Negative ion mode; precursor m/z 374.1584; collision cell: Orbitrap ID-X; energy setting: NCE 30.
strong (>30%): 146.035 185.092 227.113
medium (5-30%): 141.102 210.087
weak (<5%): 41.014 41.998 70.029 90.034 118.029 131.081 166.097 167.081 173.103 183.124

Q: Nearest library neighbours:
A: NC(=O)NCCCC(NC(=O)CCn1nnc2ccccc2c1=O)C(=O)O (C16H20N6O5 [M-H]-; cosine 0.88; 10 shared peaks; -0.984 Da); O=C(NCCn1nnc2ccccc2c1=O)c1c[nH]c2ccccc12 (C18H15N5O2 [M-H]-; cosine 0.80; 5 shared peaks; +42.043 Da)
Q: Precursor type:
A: [M-H]-
Q: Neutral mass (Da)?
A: 375.1655
Q: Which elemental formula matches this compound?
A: C16H21N7O4
Q: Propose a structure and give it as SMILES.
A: NC(N)=NCCCC(NC(=O)CCn1nnc2ccccc2c1=O)C(=O)O
